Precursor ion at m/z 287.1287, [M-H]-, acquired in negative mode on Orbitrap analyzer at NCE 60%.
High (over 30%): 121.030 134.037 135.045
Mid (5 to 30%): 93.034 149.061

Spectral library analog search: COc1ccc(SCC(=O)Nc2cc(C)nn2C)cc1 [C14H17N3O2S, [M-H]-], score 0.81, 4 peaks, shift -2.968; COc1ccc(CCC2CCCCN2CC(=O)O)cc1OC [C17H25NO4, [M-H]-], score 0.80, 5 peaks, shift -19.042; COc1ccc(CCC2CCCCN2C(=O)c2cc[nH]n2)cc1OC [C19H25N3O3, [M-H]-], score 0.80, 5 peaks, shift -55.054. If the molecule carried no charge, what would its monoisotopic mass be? 288.1362. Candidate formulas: C15H22F2OS (+0.1 ppm), C17H20O4 (-0.6 ppm), C10H20N6O2S (-3.0 ppm); 15 CHNOPSFCl formulas within 5 ppm. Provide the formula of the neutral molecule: C17H20O4. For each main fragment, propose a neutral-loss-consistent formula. 149.061 C9H9O2-; 135.045 C8H7O2-; 134.037 C8H6O2-; 121.030 C7H5O2-; 93.034 C6H5O-. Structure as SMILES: COc1ccc(CCC(O)c2cccc(O)c2)cc1OC. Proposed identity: (R)-3-(3-(3,4-DIMETHOXYPHENYL)-1-HYDROXYPROPYL)PHENOL.
